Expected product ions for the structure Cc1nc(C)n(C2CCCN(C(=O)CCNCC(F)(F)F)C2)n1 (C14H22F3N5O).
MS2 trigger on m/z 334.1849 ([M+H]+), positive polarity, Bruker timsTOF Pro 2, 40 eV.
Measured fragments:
84.081/1.000,126.092/0.297,112.037/0.125,98.072/0.113,138.092/0.080
CCS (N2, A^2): 166.1
